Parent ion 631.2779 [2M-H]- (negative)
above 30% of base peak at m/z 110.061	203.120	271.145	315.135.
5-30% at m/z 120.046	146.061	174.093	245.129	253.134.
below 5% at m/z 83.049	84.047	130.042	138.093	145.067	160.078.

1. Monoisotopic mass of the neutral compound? 316.1423
2. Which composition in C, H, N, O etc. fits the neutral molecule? C17H20N2O4
3. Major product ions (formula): 315.135 C17H19N2O4-; 271.145 C16H19N2O2-; 110.061 C6H8NO-
4. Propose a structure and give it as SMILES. O=C(O)c1cccc(C(=O)N2CCCN(C(=O)C3CC3)CC2)c1
5. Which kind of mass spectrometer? Bruker timsTOF Pro 2
6. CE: 60 eV
7. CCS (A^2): 250.1
